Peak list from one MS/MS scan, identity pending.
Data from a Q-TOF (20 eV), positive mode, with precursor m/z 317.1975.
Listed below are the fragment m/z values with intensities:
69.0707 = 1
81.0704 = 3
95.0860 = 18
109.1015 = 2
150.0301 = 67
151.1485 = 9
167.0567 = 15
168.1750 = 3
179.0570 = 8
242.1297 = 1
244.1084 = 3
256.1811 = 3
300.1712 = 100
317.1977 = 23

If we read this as [M+H]+, the neutral should be 317.1975 - 1.0073 = 316.1902 Da.
19 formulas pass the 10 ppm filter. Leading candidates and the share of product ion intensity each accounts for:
C9H26ClFN8O 0.0 ppm, 51%
C8H26FN8O2P +0.6 ppm, 49%
C17H24N4O2 +0.9 ppm, 99%
C10H24N10S -1.2 ppm, 56%
No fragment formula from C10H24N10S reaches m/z 150.0301, yet C17H24N4O2 explains it as C6H4N3O2+.
The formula C17H24N4O2 best accounts for the observed fragments, at +0.9 ppm and RDBE 8.
Fragment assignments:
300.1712 C17H22N3O2+, loss of ammonia (H3N)
167.0567 C6H7N4O2+, loss of C11H18
151.1485 C11H19+, loss of C6H6N4O2
150.0301 C6H4N3O2+, loss of C11H21N
95.0860 C7H11+, loss of C10H14N4O2
For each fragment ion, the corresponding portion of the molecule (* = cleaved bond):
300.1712 *C(=O)c1nccnc1C(=O)N1CC2(CCCCC2)C1C(C)C
167.0567 *N(*)C(=O)c1nccnc1C(N)=O
151.1485 *CC1(C(*)C(C)C)CCCCC1
150.0301 *C(=O)c1nccnc1C(N)=O
Spectrum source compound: CC(C)C1N(C(=O)c2nccnc2C(N)=O)CC12CCCCC2, C17H24N4O2.
